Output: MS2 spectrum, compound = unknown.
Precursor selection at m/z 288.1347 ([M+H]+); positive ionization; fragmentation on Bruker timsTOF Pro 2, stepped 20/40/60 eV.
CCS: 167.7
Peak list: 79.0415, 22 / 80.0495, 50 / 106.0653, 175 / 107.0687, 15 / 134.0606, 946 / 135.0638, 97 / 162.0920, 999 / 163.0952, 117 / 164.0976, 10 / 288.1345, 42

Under [M+H]+, neutral M equals 288.1347 - 1.0073 = 287.1274 Da.
Considering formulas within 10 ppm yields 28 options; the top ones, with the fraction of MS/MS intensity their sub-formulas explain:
C15H17N3O3 +1.5 ppm, 100%
C12H18FN3O4 -2.5 ppm, 100%
C13H22NO4P -4.3 ppm, 99%
C9H18N7O2P +5.1 ppm, 100%
C8H14FN9O2 +6.9 ppm, 100%
Fragment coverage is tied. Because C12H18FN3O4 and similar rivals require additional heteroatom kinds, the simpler C15H17N3O3 is chosen (+1.5 ppm; RDBE 9).
Fragment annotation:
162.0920 C10H12NO+, loss of C5H6N2O2
134.0606 C8H8NO+, loss of C7H10N2O2
106.0653 C7H8N+, loss of C8H10N2O3
80.0495 C5H6N+, loss of C10H12N2O3
Formula C15H17N3O3 - structure Cc1cc(C(=O)NC2CCCOC2c2ccncc2)no1.
Some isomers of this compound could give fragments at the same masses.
